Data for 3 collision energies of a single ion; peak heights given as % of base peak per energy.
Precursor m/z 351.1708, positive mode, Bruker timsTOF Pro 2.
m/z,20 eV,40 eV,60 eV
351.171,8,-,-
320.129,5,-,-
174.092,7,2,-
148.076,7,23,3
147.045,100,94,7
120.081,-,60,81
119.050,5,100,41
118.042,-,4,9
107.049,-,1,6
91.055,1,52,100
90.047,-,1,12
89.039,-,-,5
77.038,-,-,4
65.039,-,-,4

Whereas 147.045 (C9H7O2+) is the most intense fragment under gentle conditions, 91.055 (C7H7+) prevails under harsh ones.
Q: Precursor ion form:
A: [M+H]+
Q: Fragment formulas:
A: 148.076 C9H10NO+, 147.045 C9H7O2+, 120.081 C8H10N+, 119.050 C8H7O+, 91.055 C7H7+, 90.047 C7H6+
Q: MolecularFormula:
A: C21H22N2O3
Q: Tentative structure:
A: CNC(=O)c1ccc(CN(C(=O)c2ccc3c(c2)COC3)C2CC2)cc1
